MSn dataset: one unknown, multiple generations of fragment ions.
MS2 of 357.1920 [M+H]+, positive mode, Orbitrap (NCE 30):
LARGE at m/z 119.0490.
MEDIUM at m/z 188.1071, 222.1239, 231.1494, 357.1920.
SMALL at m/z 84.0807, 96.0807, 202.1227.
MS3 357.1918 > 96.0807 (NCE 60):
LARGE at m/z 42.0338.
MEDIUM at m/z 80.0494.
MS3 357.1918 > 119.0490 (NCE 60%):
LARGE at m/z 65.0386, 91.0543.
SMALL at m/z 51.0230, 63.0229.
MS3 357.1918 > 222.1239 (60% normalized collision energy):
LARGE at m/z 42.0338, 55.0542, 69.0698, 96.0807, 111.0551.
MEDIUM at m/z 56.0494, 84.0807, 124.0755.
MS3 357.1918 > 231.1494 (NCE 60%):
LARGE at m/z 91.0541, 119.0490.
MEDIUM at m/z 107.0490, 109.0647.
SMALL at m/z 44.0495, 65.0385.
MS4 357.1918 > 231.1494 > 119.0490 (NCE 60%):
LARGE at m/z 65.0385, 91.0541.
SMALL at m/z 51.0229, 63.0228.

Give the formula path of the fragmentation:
C19H25N4O3+ -(C13H15N3O3)-> C6H10N+
C19H25N4O3+ -(C11H18N4O2)-> C8H7O+
C19H25N4O3+ -(C8H9NO)-> C11H16N3O2+
C19H25N4O3+ -(C5H6N2O2)-> C14H19N2O+ -(C6H12N2)-> C8H7O+
formula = C19H24N4O3
smiles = Cc1cc(NC(=O)CN2CCC(NC(=O)c3ccccc3C)CC2)no1
